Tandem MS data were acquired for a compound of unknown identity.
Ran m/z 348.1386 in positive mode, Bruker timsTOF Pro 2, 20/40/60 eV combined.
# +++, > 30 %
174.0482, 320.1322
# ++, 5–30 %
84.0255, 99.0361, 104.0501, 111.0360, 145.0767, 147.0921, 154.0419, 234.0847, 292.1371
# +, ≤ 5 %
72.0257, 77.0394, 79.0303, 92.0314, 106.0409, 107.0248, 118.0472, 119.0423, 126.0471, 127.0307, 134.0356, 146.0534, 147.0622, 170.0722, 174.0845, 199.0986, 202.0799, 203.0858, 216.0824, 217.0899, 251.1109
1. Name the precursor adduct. [M+H]+
2. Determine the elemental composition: C15H15F2N7O
3. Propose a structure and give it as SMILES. n1c(-c2ccccc2)nnn1C(C)C(=O)Nc1cnn(CC(F)F)c1
